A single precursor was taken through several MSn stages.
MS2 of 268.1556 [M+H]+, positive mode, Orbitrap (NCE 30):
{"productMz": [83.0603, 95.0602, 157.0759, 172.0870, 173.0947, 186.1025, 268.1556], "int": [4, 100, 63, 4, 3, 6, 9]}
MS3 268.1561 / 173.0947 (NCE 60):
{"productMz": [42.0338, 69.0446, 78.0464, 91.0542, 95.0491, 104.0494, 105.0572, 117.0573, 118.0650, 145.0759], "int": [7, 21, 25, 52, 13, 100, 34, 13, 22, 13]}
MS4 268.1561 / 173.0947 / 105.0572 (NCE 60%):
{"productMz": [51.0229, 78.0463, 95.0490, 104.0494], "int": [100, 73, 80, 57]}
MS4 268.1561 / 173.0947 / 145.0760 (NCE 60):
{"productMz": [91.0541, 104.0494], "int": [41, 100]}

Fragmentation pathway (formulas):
C15H18N5+, minus C5H7N2 gives C10H11N3+, minus C3H4N2 gives C7H7N+
C15H18N5+, minus C5H7N2 gives C10H11N3+, minus CH2N gives C9H9N2+
Formula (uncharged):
C15H17N5
Any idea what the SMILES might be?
Cn1ccnc1CNCc1ccc(-n2ccnc2)cc1
